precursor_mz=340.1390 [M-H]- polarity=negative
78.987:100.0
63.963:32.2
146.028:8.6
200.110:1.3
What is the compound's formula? C17H24FNO3S. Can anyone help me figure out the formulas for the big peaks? 146.028 C5H8NO2S-; 78.987 CH3O2S-; 63.963 O2S-. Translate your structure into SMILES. CC(CS(C)(=O)=O)C(=O)NC(c1ccccc1F)C1CCCC1. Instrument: Bruker timsTOF Pro 2. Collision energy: 40 eV. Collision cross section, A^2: 179.0.
